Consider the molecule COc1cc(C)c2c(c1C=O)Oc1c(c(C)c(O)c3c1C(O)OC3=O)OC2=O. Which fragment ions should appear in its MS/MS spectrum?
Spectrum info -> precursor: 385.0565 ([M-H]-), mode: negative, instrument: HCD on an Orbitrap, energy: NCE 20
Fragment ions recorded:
385.0557 40 C19H13O9-
341.0656 100 C18H13O7-
297.0757 51 C17H13O5-
282.0525 9 C16H10O5-
269.0809 3 C16H13O4-
267.0291 6 C15H7O5-
265.0497 3 C16H9O4-
254.0575 3 C15H10O4-
253.0860 5 C16H13O3-
243.0652 4
238.0625 8 C15H10O3-
55.0183 6
